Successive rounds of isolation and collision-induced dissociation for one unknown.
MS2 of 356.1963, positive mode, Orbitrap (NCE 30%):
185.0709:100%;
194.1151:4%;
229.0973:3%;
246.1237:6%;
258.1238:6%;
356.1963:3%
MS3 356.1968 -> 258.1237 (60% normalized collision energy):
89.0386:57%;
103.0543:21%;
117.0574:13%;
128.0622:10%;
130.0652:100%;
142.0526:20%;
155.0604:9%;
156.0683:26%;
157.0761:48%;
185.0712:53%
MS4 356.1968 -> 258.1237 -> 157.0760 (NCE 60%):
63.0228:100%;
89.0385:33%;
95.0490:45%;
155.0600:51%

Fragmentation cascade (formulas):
C20H26N3O3+ -(C6H10O)-> C14H16N3O2+ -(C4H7NO2)-> C10H9N2+
- What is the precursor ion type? [M+H]+
- So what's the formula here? C20H25N3O3
- Enter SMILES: Cc1cc(C(=O)N2CCOC3(CCOCC3)CC2)ccc1-n1cccn1
